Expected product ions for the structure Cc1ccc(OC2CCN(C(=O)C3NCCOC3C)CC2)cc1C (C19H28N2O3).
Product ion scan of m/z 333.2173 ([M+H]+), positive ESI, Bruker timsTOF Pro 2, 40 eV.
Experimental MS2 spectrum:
30-100%: 100.0763 [C5H10NO+]
5-30%: 82.0656 [C5H8N+] 206.1545 [C13H20NO+]
